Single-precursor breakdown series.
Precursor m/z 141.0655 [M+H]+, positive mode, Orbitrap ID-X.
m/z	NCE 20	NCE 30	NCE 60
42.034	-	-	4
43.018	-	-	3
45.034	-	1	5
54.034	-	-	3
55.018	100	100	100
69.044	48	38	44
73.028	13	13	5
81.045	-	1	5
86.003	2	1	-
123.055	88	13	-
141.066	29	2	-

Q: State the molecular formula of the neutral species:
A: C6H8N2O2
Q: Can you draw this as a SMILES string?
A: O=C(O)CCn1cccn1
